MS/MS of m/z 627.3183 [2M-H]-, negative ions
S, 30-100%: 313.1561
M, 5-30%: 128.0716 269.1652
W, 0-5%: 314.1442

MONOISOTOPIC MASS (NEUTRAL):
314.1630
Give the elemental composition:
C18H22N2O3
Fragment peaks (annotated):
313.1561 C18H21N2O3-, 269.1652 C17H21N2O-, 128.0716 C6H10NO2-
What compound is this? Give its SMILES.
Cc1cccc2c(CCC(=O)N3CCC(C)(C(=O)O)C3)c[nH]c12
MS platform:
Bruker timsTOF Pro 2
Collision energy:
20/40/60 eV combined
CCS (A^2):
242.2
